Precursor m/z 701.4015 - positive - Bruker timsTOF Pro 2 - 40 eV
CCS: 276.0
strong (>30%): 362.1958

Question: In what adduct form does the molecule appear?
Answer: [2M+Na]+
Question: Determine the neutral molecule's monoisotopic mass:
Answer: 339.2059
Question: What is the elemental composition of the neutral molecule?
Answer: C19H25N5O
Question: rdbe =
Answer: 10
